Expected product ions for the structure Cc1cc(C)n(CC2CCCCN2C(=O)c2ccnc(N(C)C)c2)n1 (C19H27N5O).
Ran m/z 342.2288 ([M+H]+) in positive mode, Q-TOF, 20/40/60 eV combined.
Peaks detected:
Medium, 5-30%: 94.065 [C6H8N+]; 121.076 [C7H9N2+]; 149.071 [C8H9N2O+]; 342.230 [C19H28N5O+] | Strong, above 30% of base peak: 246.161 [C14H20N3O+]
Ion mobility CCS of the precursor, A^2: 188.4
